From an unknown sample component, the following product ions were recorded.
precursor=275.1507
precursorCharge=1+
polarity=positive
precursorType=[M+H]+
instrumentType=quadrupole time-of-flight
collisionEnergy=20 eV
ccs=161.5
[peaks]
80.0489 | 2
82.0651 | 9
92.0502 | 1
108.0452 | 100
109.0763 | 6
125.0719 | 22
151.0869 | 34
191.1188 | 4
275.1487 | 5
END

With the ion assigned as [M+H]+, the free molecule has mass 275.1507 - 1.0073 = 274.1434.
My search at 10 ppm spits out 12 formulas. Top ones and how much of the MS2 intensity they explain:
C14H18N4O2 +1.6 ppm, 100%
C11H19FN4O3 -2.5 ppm, 98%
C12H23N2O3P -4.4 ppm, 98%
C9H19ClN8 +4.8 ppm, 87%
Assigned: C14H18N4O2; ppm error +1.6; rings + double bonds 8.
Assigned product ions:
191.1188 C11H15N2O+, loss of C3H4N2O
151.0869 C8H11N2O+, loss of C6H8N2O
125.0719 C6H9N2O+, loss of C8H10N2O
109.0763 C6H9N2+, loss of C8H10N2O2
108.0452 C6H6NO+, loss of C8H13N3O
82.0651 C5H8N+, loss of C9H11N3O2
Fragment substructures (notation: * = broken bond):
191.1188 *C(C)(NC(=O)c1c[nH]cc1C)C1CC1
151.0869 *C(C)(c1noc(C)n1)C1CC1
125.0719 *NC(=O)c1c[nH]cc1C
108.0452 *C(=O)c1c[nH]cc1C
Assigned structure Cc1nc(C(C)(NC(=O)c2c[nH]cc2C)C2CC2)no1; molecular formula C14H18N4O2.
